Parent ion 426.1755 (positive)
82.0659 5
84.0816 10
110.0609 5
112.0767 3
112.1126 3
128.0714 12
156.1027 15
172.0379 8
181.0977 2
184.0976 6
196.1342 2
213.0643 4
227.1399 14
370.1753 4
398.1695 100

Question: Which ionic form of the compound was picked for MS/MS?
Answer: [M+H]+
Question: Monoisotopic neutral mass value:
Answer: 425.1675
Question: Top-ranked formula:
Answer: C19H22F3N5O3
Question: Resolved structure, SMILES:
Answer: CCOC(=O)C1CCN(C(=O)C(C)n2nnc(-c3cccc(C(F)(F)F)c3)n2)CC1
Question: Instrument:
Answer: Bruker timsTOF Pro 2
Question: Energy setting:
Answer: 20/40/60 eV combined
Question: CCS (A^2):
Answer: 203.9
